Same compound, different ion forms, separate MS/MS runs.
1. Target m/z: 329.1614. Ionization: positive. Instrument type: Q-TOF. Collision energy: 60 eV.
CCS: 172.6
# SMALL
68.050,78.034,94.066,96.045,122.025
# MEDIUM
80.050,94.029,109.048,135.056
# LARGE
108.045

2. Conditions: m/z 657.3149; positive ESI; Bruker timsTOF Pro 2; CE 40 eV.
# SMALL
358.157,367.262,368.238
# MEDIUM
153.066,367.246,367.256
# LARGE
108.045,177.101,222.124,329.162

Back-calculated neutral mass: 328.1541 from 329.1614 as [M+H]+, 328.1538 from 657.3149 as [2M+H]+.
Molecular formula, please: C17H20N4O3. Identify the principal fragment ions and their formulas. from the [M+H]+ precursor, 135.056 C7H7N2O+; 108.045 C6H6NO+; 94.029 C5H4NO+; 80.050 C5H6N+; 78.034 C5H4N+. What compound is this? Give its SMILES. CNC(=O)c1cc(OC2CCN(C(=O)c3cc[nH]c3C)C2)ccn1.
